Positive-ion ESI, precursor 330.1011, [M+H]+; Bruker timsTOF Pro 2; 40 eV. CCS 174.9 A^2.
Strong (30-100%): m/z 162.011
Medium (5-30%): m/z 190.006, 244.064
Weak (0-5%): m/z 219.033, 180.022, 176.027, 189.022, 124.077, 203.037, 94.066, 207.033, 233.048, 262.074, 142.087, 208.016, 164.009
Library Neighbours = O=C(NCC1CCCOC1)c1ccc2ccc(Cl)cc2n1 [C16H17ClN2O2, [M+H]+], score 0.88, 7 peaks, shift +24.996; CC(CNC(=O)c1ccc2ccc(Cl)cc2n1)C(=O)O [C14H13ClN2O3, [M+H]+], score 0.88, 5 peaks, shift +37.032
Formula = C17H16ClN3O2
Fragments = 244.064 C13H11ClN3+; 219.033 C11H8ClN2O+; 190.006 C10H5ClNO+; 162.011 C9H5ClN+
Groups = amide, benzene ring, pyridine, aryl chloride
Smiles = O=C(NC1CN(C(=O)c2ccc3ccc(Cl)cc3n2)C1)C1CC1
